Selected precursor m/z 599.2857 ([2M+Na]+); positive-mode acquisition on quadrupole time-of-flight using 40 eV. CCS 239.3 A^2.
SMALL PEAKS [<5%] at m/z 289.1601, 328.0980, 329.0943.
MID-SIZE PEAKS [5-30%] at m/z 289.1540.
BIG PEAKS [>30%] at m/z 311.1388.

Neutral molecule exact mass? 288.1474. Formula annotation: C16H20N2O3. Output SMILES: CCN1CCOC(C(=O)NCc2cc3ccccc3o2)C1.
